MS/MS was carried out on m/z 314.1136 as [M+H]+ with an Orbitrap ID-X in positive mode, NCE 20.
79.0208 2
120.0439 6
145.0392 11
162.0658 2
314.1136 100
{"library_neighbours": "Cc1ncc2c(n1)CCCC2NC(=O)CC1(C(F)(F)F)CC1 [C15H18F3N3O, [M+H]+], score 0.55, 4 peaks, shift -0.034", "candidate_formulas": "C16H15N3O4 (+0.2 ppm), C14H17F2N3OS (+0.9 ppm), C17H16FN3S (+4.6 ppm); 22 CHNOPSFCl formulas within 5 ppm", "formula": "C16H15N3O4", "class": "Phenylpropanoids and polyketides / Depsides and depsidones", "smiles": "NC(N)=Nc1ccc(C(=O)Oc2ccc(CC(=O)O)cc2)cc1"}
